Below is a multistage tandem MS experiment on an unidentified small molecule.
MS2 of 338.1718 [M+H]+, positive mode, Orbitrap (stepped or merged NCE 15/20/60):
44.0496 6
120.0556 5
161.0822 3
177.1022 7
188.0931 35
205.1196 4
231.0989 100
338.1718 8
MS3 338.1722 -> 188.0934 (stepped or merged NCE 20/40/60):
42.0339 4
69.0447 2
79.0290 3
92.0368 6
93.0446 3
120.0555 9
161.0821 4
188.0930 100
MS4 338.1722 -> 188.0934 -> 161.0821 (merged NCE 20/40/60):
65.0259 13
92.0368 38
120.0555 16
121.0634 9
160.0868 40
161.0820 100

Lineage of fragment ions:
C17H20N7O+ -(C8H10N2O)-> C9H10N5+ -(CHN)-> C8H9N4+
Formula	C17H19N7O
Smiles	Cc1ccc(NC(=O)NCCNc2ccc(-n3cccn3)nn2)cc1
Name	1-(2-((6-(1H-pyrazol-1-yl)pyridazin-3-yl)amino)ethyl)-3-(p-tolyl)urea
